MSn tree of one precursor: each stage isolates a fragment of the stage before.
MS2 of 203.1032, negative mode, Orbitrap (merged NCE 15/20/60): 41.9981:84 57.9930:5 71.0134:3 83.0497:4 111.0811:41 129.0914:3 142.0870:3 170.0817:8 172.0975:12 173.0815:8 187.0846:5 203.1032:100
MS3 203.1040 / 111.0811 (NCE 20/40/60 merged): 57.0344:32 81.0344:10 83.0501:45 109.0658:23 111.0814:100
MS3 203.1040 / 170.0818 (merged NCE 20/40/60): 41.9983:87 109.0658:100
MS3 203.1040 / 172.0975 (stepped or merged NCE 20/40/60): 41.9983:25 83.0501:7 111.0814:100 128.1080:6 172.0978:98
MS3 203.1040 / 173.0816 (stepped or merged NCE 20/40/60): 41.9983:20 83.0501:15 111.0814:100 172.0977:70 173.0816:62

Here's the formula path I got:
C8H15N2O4-, minus CH4N2O3 gives C7H11O-
C8H15N2O4-, minus H3NO gives C8H12NO3-
C8H15N2O4-, minus HNO gives C8H14NO3-
C8H15N2O4-, minus H2N2 gives C8H13O4-
{"adduct": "[M-H]-", "formula": "C8H16N2O4", "class": "Carboxylic acids and derivatives / Carboxylic acid derivatives", "smiles": "O=C(CCCCCCC(=O)NO)NO", "name": "Suberohydroxamic acid"}
